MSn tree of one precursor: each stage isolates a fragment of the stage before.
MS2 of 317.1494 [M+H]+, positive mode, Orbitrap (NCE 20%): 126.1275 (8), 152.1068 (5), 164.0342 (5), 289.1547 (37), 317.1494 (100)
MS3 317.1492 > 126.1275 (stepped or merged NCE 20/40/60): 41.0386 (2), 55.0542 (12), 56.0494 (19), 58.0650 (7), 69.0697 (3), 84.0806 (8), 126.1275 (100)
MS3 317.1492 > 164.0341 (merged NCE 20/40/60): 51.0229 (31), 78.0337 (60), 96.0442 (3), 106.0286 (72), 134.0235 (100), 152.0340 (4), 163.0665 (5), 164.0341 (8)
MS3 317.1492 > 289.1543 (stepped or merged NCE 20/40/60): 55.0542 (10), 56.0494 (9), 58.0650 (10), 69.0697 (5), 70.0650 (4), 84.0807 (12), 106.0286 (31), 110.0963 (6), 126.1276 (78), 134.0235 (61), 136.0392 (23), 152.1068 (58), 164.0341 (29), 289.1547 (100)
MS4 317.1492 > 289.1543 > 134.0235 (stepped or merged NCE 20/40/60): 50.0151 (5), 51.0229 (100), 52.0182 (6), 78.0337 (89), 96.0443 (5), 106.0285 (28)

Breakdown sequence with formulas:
C17H21N2O4+ -(C9H5NO4)-> C8H16N+
C17H21N2O4+ -(C9H15NO)-> C8H6NO3+
C17H21N2O4+ -(CO)-> C16H21N2O3+ -(C9H17NO)-> C7H4NO2+
Best-fit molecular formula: C17H20N2O4
Proposed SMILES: CC1CCN(C2CC(=O)N(c3ccc4c(c3)OCO4)C2=O)CC1
